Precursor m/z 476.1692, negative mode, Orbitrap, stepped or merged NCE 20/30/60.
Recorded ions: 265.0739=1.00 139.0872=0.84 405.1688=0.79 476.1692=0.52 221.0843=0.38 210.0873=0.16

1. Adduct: [M-H]-
2. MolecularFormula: C22H28ClN5O5
3. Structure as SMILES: CC(C)(C)C(NC(=O)c1ccc(N)c(Cl)c1)C(=O)N1CCCC1C(=O)NC(C#N)CC(=O)O
